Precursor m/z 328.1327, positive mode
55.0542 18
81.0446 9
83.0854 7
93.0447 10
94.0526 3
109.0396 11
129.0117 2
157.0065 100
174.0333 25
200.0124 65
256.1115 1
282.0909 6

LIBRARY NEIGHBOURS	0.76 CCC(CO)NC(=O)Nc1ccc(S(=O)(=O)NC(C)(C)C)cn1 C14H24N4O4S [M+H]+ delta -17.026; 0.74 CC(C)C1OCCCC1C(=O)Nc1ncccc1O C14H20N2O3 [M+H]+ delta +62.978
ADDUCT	[M+H]+
CANDIDATE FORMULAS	C14H21N3O4S (+0.4 ppm), C17H20F3NS (-4.4 ppm), C15H22FN3S2 (+4.6 ppm); 25 CHNOPSFCl formulas within 5 ppm
FORMULA	C14H21N3O4S
SMILES	CCOC(=O)NS(=O)(=O)c1cnccc1NC1CCCCC1
NAME	ethyl [4-(cyclohexylamino)-3-pyridinyl]sulfonylcarbamate
INSTRUMENT	Orbitrap ID-X
COLLISION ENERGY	NCE 60%
